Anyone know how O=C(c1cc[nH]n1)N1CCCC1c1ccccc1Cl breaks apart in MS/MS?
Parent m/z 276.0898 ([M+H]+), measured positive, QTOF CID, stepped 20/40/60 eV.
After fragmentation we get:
# m/z (Th)	norm. int.	label
276.091	35.3	C14H15ClN3O+
182.074	6.8	C10H13ClN+
165.047	43.1	C10H10Cl+
130.078	35.3	C10H10+
129.070	34.1	C10H9+
128.062	15.0	C10H8+
127.055	5.2	C10H7+
125.016	21.7	C7H6Cl+
124.051	28.4	C5H6N3O+
115.055	14.2	C9H7+
112.051	10.0	C4H6N3O+
95.025	100.0	C4H3N2O+
89.039	2.1	C7H5+
CCS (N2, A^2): 157.7
